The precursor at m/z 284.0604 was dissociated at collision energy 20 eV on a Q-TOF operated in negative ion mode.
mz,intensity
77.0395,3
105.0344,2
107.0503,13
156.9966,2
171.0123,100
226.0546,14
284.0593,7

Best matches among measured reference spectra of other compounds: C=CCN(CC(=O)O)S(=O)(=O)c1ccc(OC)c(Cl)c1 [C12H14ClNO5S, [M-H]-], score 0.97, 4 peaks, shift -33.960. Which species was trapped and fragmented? [M-H]-. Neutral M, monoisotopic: 285.0671. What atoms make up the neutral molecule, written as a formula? C12H15NO5S. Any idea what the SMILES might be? C=CCN(CC(=O)O)S(=O)(=O)c1ccccc1OC.
